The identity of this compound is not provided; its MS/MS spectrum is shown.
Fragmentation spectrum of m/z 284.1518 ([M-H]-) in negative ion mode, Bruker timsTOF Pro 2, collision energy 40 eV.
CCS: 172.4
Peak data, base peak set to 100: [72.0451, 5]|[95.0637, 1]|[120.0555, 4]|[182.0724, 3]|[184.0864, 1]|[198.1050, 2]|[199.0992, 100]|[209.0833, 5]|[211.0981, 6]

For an [M-H]- ion, the uncharged species has mass 284.1518 + 1.0073 = 285.1591 Da.
Accurate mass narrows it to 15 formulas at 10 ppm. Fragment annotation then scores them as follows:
C15H19N5O +0.4 ppm, 99%
C10H19F4N5 +5.0 ppm, 96%
C14H23NO5 +5.1 ppm, 91%
C13H24N3O2P -5.4 ppm, 97%
C15H19N5O was retained as the molecular formula: +0.4 ppm, RDBE 9, best fragment agreement.
Sub-formulas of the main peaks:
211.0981 C12H11N4-, loss of C3H7NO
209.0833 C12H9N4-, loss of C3H9NO
199.0992 C11H11N4-, loss of C4H7NO
120.0555 C6H6N3-, loss of C9H12N2O
72.0451 C3H6NO-, loss of C12H12N4
Name: 3-{[5,6-dimethyl-2-(pyridin-4-yl)pyrimidin-4-yl]amino}-N-methylpropanamide; Formula: C15H19N5O; SMILES: CNC(=O)CCNc1nc(-c2ccncc2)nc(C)c1C
